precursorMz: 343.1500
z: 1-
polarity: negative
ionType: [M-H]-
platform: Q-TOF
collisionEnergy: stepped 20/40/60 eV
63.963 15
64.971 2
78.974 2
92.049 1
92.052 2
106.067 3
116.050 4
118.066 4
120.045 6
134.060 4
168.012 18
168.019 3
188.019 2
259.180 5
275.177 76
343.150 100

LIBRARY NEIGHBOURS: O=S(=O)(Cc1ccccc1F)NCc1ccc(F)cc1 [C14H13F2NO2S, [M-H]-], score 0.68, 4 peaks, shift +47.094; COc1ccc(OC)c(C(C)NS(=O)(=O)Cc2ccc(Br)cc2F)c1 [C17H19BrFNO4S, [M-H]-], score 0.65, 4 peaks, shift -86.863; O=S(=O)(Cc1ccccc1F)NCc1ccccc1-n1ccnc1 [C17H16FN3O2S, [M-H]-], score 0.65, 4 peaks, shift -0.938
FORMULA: C16H25FN2O3S
SMILES: CC1CCN(CC(O)CNS(=O)(=O)Cc2ccccc2F)CC1
